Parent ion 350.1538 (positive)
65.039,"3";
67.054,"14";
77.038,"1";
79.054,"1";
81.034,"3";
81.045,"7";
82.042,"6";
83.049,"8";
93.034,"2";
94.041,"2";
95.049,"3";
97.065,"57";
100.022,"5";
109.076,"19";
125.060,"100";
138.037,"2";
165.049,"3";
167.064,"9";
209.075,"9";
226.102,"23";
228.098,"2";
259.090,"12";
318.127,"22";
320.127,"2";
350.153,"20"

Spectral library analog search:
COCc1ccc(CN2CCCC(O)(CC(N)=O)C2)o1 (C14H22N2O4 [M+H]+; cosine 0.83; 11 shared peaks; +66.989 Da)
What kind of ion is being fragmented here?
[M+H]+
Best-fit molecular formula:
C17H23N3O3S
Can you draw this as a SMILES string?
COCc1ccc(CN2CCC(NC(C)=O)(c3nc(C)cs3)C2)o1
Which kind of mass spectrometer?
Bruker timsTOF Pro 2
Energy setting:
20/40/60 eV combined
Collision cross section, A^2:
181.9
